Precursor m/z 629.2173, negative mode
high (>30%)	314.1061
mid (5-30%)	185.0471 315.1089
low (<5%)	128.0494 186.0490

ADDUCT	[2M-H]-
FORMULA	C18H13N5O
GROUPS	amide, benzene ring, pyridine
SMILES	O=C(Nc1cccc(-c2nnc[nH]2)c1)c1cccc2cccnc12
NAME	N-[3-(4H-1,2,4-triazol-3-yl)phenyl]quinoline-8-carboxamide
INSTRUMENT	Bruker timsTOF Pro 2
COLLISION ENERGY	stepped 20/40/60 eV
CCS	232.7
